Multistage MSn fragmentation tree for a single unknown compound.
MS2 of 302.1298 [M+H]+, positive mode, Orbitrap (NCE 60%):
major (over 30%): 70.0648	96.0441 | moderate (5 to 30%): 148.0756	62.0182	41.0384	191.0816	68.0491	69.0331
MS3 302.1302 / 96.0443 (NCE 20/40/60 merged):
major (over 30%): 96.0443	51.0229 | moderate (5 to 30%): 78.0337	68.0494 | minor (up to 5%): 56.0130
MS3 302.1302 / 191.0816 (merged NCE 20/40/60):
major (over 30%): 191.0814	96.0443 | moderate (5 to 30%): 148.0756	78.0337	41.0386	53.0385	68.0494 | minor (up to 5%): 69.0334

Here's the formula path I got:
C16H17FN3O2+, minus C11H11FN2O gives C5H6NO+
C16H17FN3O2+, minus C6H6FN gives C10H11N2O2+
State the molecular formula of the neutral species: C16H16FN3O2
Translate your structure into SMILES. O=C(Nc1ccc(F)cc1)N1CCC(Oc2ccccn2)C1
